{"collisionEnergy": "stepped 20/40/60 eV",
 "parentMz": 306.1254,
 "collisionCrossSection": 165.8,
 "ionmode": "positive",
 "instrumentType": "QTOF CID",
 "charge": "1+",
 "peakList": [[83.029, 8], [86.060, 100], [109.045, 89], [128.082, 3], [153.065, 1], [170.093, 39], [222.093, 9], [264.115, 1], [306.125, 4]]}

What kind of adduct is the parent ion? [M+H]+
Calculate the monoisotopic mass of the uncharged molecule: 305.1176
Parent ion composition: C15H17FN3O3+
Formula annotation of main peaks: 222.093 C12H13FNO2+, 128.082 C5H10N3O+, 109.045 C7H6F+, 86.060 C4H8NO+
Label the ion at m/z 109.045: C7H6F+
Product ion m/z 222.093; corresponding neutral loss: C3H4N2O
Notable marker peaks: 109.045 = fluorobenzyl
What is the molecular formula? C15H16FN3O3
Rings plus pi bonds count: 9
Substructure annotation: amide; benzene ring; morpholine; aryl fluoride
What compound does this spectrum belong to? 2-(2-fluorophenyl)-1-[3-(5-methyl-1,2,4-oxadiazol-3-yl)morpholin-4-yl]ethan-1-one
Which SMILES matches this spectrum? n1c(C2COCCN2C(=O)Cc2ccccc2F)noc1C
